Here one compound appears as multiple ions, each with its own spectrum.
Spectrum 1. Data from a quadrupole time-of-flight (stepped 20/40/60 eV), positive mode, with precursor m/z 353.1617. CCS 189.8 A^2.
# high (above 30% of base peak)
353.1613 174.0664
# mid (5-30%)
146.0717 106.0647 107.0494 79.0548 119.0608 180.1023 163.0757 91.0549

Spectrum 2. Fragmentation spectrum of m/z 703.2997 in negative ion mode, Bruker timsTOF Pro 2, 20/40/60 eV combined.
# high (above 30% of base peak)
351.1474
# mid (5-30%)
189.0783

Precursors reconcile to 352.1544 from 353.1617 as [M+H]+, 352.1535 from 703.2997 as [2M-H]-.
{"formula": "C19H20N4O3", "fragments": "from the [2M-H]- precursor, 351.1474 C19H19N4O3-; 189.0783 C9H9N4O-", "smiles": "Cc1cc2ncc(C(=O)NC(c3ccccc3)C(C)C(=O)O)c(C)n2n1", "name": "3-({2,7-dimethylpyrazolo[1,5-a]pyrimidin-6-yl}formamido)-2-methyl-3-phenylpropanoic acid"}
